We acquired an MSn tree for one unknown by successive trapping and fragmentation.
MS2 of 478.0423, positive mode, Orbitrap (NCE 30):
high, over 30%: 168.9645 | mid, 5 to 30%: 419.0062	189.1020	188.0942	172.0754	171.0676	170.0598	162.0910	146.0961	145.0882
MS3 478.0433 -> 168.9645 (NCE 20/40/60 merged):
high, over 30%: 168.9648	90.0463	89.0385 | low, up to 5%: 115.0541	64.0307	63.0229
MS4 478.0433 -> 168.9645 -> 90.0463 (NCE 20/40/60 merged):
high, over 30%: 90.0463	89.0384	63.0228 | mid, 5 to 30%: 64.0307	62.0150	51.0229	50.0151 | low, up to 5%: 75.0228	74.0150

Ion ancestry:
C20H21BrN3O4S+ -(C13H15N3O4S)-> C7H6Br+ -(Br)-> C7H6+
1. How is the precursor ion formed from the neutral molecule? [M+H]+
2. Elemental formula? C20H20BrN3O4S
3. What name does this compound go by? N-[4-(3-{[(4-BROMOPHENYL)METHYL]SULFAMOYL}-4-METHYLPHENYL)-3-METHYL-1,2-OXAZOL-5-YL]ACETAMIDE
4. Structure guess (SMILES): CC(=O)Nc1onc(C)c1-c1ccc(C)c(S(=O)(=O)NCc2ccc(Br)cc2)c1
